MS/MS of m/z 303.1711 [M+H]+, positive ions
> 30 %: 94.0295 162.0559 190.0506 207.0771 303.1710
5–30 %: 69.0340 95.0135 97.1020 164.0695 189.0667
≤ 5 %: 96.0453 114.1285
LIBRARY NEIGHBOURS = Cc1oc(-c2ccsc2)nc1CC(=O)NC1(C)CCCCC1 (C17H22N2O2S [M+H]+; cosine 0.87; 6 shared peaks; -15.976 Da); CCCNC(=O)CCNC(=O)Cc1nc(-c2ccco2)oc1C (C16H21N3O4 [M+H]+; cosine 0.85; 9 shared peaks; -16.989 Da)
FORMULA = C17H22N2O3
SMILES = Cc1oc(-c2ccco2)nc1CC(=O)NC1CCC(C)CC1
NAME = 2-[2-(furan-2-yl)-5-methyl-1,3-oxazol-4-yl]-N-[(1r,4r)-4-methylcyclohexyl]acetamide
INSTRUMENT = Bruker timsTOF Pro 2
COLLISION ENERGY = 20/40/60 eV combined
CCS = 178.7
